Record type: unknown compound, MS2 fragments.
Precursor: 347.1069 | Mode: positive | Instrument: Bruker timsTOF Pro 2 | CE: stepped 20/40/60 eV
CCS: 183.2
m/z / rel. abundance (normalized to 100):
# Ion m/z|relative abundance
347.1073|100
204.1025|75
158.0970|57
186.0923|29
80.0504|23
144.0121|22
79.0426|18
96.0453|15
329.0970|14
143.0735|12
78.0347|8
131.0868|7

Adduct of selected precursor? [M+H]+
Exact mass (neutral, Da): 346.0987
Can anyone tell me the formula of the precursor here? C17H19N2O4S+
Can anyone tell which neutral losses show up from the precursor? H2O (water) to 329.0970
Deduce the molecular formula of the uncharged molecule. C17H18N2O4S
Determine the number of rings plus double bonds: 10
Which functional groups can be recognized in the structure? carboxylic acid, sulfonamide, benzene ring, pyridine, pyrrolidine
Translate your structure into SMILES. Cc1cccc(C2CN(S(=O)(=O)c3cccnc3)CC2C(=O)O)c1
